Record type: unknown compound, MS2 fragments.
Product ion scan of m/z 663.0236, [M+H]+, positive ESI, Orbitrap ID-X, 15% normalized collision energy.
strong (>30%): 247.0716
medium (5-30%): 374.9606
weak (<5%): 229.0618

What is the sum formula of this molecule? C27H22N2O10S4
Contained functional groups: ester, lactam, aldehyde, phenol, alcohol, methoxy, benzene ring
Top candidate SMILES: c1(Oc2cc(C(=O)OC3C=COC=C4C3N3C(=O)C5SSSSC3(C(=O)N5C)C4O)ccc2OC)cc(C=O)ccc1O
Record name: Secoemestrin C
